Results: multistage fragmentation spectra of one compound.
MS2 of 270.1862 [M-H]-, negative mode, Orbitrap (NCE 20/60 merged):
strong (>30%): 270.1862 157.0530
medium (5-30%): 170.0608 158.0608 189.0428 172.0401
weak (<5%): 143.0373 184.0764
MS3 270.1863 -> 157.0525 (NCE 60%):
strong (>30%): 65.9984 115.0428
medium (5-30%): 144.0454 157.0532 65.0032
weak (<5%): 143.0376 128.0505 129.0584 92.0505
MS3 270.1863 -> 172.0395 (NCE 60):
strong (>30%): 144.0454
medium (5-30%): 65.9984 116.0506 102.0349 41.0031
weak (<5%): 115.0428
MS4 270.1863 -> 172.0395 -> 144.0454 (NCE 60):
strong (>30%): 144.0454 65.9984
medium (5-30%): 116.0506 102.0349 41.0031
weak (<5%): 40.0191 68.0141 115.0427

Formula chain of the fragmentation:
C18H24NO- -(C8H17)-> C10H7NO-
FORMULA	C18H25NO
SMILES	CCCCCCCCCc1cc(=O)c2ccccc2[nH]1
NAME	2-Nonylquinolin-4(1h)-One
MAIN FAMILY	Rutaceae
